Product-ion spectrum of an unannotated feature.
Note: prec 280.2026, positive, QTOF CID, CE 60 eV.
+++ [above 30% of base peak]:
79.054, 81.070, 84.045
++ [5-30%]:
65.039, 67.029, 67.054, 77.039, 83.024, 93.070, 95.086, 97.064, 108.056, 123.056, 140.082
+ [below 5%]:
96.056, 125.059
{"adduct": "[M+H]+", "formula": "C15H25N3O2", "smiles": "COc1cc(C)nc(NC(CCO)C2CCCCC2)n1", "name": "3-cyclohexyl-3-[(4-methoxy-6-methylpyrimidin-2-yl)amino]propan-1-ol"}
